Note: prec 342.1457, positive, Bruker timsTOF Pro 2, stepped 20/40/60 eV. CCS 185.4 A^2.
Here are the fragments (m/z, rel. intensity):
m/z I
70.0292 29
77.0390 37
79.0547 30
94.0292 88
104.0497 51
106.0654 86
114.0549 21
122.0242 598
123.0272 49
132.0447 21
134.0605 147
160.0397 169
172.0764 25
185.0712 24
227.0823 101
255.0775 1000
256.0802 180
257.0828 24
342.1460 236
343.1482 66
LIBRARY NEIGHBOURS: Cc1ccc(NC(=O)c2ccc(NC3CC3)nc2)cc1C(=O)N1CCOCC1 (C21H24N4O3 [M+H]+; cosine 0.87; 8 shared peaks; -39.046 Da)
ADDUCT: [M+H]+
CANDIDATE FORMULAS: C13H22F3N3O2S (-0.2 ppm), C11H25ClN5O3P (+0.2 ppm), C9H21FN7O4P (+2.2 ppm), C18H19N3O4 (+2.5 ppm), C7H20F4N7O2P (+9.4 ppm); 55 CHNOPSFCl formulas within 10 ppm
FORMULA: C18H19N3O4
FRAGMENTS: 255.0775 C14H11N2O3+; 227.0823 C13H11N2O2+; 160.0397 C9H6NO2+; 134.0605 C8H8NO+; 122.0242 C6H4NO2+; 106.0654 C7H8N+; 104.0497 C7H6N+; 94.0292 C5H4NO+
RDBE: 11
GROUPS: amide, benzene ring, pyridine, morpholine
NAME: 6-hydroxy-N-[2-methyl-3-(morpholine-4-carbonyl)phenyl]pyridine-3-carboxamide
SMILES: O=C(Nc1cccc(C(=O)N2CCOCC2)c1C)c1ccc(O)nc1
